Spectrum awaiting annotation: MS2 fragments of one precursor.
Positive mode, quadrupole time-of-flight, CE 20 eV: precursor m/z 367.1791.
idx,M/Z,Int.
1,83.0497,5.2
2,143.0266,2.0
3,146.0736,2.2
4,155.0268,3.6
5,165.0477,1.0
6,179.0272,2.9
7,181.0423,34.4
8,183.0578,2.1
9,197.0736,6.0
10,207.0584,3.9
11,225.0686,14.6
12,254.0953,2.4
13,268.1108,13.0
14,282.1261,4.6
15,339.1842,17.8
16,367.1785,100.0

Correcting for [M+H]+, the parent compound comes out at 367.1791 - 1.0073 = 366.1718 Da.
formula_candidates=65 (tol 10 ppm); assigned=C19H27ClN2O3; error=+2.2 ppm; rdbe=7
Peak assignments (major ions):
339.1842 C18H28ClN2O2+, loss of carbon monoxide (CO)
282.1261 C15H21ClNO2+, loss of C4H7NO
268.1108 C14H19ClNO2+, loss of C5H9NO
225.0686 C12H14ClO2+, loss of C7H14N2O
207.0584 C12H12ClO+, loss of C7H16N2O2
197.0736 C11H14ClO+, loss of C8H14N2O2
181.0423 C10H10ClO+, loss of C9H18N2O2
155.0268 C8H8ClO+, loss of C11H20N2O2
83.0497 C5H7O+, loss of C14H21ClN2O2
Cleaved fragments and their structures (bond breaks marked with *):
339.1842 *CN(CCCN(*)CC)Cc1cc(Cl)ccc1OCC1CCCO1
225.0686 *Cc1cc(Cl)ccc1OCC1CCCO1
155.0268 *COc1ccc(Cl)cc1C*
83.0497 *CC1CCCO1
In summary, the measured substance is CCN1CCCN(Cc2cc(Cl)ccc2OCC2CCCO2)CC1=O, of composition C19H27ClN2O3.
